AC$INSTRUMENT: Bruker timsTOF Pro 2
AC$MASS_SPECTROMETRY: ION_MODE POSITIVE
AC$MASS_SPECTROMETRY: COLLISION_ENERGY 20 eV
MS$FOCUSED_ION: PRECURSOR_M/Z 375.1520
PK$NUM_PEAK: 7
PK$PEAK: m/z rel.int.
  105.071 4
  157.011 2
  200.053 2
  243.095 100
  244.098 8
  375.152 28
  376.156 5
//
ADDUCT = [M+H]+
NEUTRAL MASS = 374.1442
FORMULA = C20H20F2N2O3
FRAGMENTS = 243.095 C11H13F2N2O2+
SMILES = C(=O)(c1c(F)ccc(O)c1F)N1CCN(C(=O)Cc2ccc(C)cc2)CC1
NAME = 1-[4-(2,6-difluoro-3-hydroxybenzoyl)piperazin-1-yl]-2-(4-methylphenyl)ethan-1-one
